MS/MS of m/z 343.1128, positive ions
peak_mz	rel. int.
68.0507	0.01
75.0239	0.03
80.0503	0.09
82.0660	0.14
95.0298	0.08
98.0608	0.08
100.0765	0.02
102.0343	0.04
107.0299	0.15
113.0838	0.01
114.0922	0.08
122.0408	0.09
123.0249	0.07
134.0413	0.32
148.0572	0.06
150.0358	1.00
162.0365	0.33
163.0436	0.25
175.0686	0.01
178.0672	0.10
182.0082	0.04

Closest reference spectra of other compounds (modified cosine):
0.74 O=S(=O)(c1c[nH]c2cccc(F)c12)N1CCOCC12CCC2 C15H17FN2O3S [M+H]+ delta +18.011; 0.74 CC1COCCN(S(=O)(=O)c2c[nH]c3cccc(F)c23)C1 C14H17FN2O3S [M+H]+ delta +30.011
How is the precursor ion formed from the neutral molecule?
[M+H]+
What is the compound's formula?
C15H19FN2O4S
Which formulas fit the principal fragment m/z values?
182.0082 C8H5FNOS+; 163.0436 C6H11O3S+; 134.0413 C8H5FN+; 114.0922 C6H12NO+; 98.0608 C5H8NO+; 82.0660 C5H8N+
In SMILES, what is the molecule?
C1C(OC)CC(COC)N1S(=O)(=O)c1c[nH]c2cccc(F)c12
What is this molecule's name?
4-fluoro-3-{[(2S,4S)-4-methoxy-2-(methoxymethyl)pyrrolidin-1-yl]sulfonyl}-1H-indole
Instrument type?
Bruker timsTOF Pro 2
Collision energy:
60 eV
CCS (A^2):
167.0
